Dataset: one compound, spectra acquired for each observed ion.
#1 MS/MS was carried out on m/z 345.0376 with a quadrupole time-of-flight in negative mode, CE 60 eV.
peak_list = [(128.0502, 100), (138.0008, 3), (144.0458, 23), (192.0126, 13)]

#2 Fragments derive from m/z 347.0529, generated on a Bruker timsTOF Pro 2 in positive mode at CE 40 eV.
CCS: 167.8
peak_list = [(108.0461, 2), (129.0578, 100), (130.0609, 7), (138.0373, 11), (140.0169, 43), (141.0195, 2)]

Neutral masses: 346.0449 from 345.0376 as [M-H]-; 346.0456 from 347.0529 as [M+H]+.
Predicted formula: C16H14N2O3S2
Peak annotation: from the [M+H]+ precursor, 140.0169 C6H6NOS+, 138.0373 C7H8NS+, 129.0578 C9H7N+
Write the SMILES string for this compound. CS(=O)c1ccc(NS(=O)(=O)c2ccc3ncccc3c2)cc1
Annotated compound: N-(4-methanesulfinylphenyl)quinoline-6-sulfonamide
